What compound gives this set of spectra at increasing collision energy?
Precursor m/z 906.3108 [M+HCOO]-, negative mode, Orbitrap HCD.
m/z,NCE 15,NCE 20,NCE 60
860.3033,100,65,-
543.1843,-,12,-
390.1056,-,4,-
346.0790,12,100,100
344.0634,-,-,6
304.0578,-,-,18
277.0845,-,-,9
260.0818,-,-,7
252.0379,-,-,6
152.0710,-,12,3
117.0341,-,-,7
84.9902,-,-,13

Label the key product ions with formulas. 860.3033 C43H45F3N7O7S-, 84.9902 CF3O-. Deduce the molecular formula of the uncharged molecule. C43H46F3N7O7S. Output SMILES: Cc1ncsc1-c1ccc(CNC(=O)C2CC(O)CN2C(=O)C(NC(=O)COCCOc2ccc(-c3cc(Nc4ccc(OC(F)(F)F)cc4)ncn3)cc2)C(C)(C)C)cc1.
